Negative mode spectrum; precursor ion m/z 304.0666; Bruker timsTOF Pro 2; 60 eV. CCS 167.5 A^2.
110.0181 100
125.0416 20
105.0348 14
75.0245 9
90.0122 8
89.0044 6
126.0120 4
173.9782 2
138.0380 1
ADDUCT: [M-H]-
NEUTRAL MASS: 305.0733
FORMULA: C12H16FNO5S
FRAGMENTS: 125.0416 C7H6FO-, 110.0181 C6H3FO-, 105.0348 C7H5O-
GROUPS: carboxylic acid; methoxy; sulfonamide; benzene ring; aryl fluoride
SMILES: CCCN(CC(=O)O)S(=O)(=O)c1ccc(OC)c(F)c1
NAME: 2-(N-propyl-3-fluoro-4-methoxybenzenesulfonamido)acetic acid
